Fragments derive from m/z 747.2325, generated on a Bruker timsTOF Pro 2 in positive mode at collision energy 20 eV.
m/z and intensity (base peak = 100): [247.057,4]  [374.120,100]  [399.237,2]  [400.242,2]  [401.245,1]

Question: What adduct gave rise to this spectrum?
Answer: [2M+H]+
Question: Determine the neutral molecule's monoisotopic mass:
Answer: 373.1130
Question: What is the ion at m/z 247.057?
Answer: C9H15N2O2S2+
Question: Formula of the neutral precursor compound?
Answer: C15H23N3O4S2
Question: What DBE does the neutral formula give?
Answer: 6
Question: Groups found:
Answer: methoxy, sulfonamide, urea, pyrrolidine, thiophene
Question: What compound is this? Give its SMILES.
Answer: COC1CC(NC(=O)NCC2CCN(S(=O)(=O)c3cccs3)C2)C1
